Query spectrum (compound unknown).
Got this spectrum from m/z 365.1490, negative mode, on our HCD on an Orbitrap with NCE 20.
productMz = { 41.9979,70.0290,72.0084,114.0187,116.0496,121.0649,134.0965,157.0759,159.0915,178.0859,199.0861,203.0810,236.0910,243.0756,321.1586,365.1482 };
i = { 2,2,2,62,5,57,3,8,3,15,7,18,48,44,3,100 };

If [M-H]- is correct, the neutral compound is 365.1490 + 1.0073 = 366.1563 Da.
41 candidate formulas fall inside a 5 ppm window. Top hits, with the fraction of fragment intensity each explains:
C14H19FN8O3 -0.4 ppm, 82%
C11H20F2N8O4 -3.5 ppm, 91%
C19H24F2N2OS -4.0 ppm, 86%
C21H22N2O4 -4.6 ppm, 100%
Fragment-based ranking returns C21H22N2O4; error = -4.6 ppm, RDBE = 12.
Reading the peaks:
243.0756 C13H11N2O3-, loss of C8H10O
236.0910 C12H14NO4-, loss of C9H7N
203.0810 C11H11N2O2-, loss of C10H10O2
199.0861 C12H11N2O-, loss of C9H10O3
178.0859 C10H12NO2-, loss of C11H9NO2
157.0759 C10H9N2-, loss of C11H12O4
121.0649 C8H9O-, loss of C13H12N2O3
116.0496 C8H6N-, loss of C13H15NO4
114.0187 C4H4NO3-, loss of C17H17NO
Proposed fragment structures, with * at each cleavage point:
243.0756 *CC(=O)NC(Cc1c[nH]c2ccccc12)C(=O)O
236.0910 *C(NC(=O)COc1cc(C)ccc1C)C(=O)O
203.0810 *NC(Cc1c[nH]c2ccccc12)C(=O)O
199.0861 *CC(=O)NC(*)Cc1c[nH]c2ccccc12
Confirmed: Cc1ccc(C)c(OCC(=O)NC(Cc2c[nH]c3ccccc23)C(=O)O)c1 (C21H22N2O4).
